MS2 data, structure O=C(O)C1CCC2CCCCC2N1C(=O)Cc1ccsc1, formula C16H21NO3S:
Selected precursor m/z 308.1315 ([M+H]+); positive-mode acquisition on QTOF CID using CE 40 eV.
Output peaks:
79.0552,4
93.0708,8
95.0863,8
97.0114,52
121.1020,40
138.1286,100
149.0966,3
184.1341,56
